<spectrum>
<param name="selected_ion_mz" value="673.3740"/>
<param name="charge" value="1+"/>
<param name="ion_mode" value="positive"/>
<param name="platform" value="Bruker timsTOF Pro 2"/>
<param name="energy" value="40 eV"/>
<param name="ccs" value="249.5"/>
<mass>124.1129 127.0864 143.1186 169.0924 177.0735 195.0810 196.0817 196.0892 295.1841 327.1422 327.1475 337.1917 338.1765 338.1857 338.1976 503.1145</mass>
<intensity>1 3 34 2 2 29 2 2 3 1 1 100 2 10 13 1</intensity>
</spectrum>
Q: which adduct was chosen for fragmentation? [2M+H]+. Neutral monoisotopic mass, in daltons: 336.1838. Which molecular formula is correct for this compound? C21H24N2O2. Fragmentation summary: 337.1917 C21H25N2O2+, 195.0810 C14H11O+, 143.1186 C7H15N2O+. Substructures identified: amide; benzene ring. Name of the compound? 1-{4-[2-(naphthalen-2-yl)cyclopropanecarbonyl]-1,4-diazepan-1-yl}ethan-1-one. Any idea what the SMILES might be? CC(=O)N1CCCN(C(=O)C2CC2c2ccc3ccccc3c2)CC1.
